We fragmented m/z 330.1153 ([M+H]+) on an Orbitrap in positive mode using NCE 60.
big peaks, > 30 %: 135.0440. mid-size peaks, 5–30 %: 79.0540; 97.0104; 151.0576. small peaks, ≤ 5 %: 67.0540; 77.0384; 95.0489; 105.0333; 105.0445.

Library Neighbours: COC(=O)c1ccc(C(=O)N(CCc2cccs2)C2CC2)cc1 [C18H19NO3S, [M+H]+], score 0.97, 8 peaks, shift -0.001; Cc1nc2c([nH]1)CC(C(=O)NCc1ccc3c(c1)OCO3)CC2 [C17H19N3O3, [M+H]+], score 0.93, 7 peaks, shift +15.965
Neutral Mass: 329.1086
Candidate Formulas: C10H15N7O6 (-1.1 ppm), C18H19NO3S (-1.6 ppm), C16H13F2N5O (-2.4 ppm), C11H25ClN3O2PS (-4.1 ppm), C10H18ClF2N5O3 (+4.3 ppm); 28 CHNOPSFCl formulas within 5 ppm
Formula: C18H19NO3S
Precursor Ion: C18H20NO3S+
Diagnostic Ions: 135.0440 = methylenedioxybenzyl or methoxybenzoyl
Smiles: O1COc2ccc(CNC(=O)C3(c4cccs4)CCCC3)cc21
